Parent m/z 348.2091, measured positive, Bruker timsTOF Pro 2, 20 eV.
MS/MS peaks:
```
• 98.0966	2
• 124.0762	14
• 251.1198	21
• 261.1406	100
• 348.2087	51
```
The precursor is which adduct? [M+H]+. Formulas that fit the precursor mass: C21H30ClNO (+0.7 ppm), C19H26FN3O2 (+2.6 ppm), C9H24F3N9O2 (+3.8 ppm), C14H26F5N3O (+6.4 ppm), C16H27F6N (-8.5 ppm); 28 CHNOPSFCl formulas within 10 ppm. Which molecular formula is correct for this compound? C19H26FN3O2. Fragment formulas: 261.1406 C15H18FN2O+; 251.1198 C13H16FN2O2+; 124.0762 C7H10NO+. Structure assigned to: N-[2-(2-fluorophenyl)-2-(morpholin-4-yl)ethyl]-3-azabicyclo[4.1.0]heptane-3-carboxamide. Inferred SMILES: O=C(NCC(c1ccccc1F)N1CCOCC1)N1CCC2CC2C1.
